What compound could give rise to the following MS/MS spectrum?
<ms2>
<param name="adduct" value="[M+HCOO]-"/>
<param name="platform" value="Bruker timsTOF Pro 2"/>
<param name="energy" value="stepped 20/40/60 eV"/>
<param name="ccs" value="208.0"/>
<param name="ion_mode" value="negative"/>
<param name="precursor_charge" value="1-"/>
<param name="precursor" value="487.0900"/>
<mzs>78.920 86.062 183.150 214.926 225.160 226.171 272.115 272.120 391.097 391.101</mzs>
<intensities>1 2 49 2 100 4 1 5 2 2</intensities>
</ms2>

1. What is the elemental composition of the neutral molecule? C19H27BrN2O3S
2. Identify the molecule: N-[(1-{2-[(4-bromophenyl)methanesulfinyl]acetyl}piperidin-3-yl)methyl]-2-methylpropanamide
3. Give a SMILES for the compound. CC(C)C(=O)NCC1CCCN(C(=O)CS(=O)Cc2ccc(Br)cc2)C1
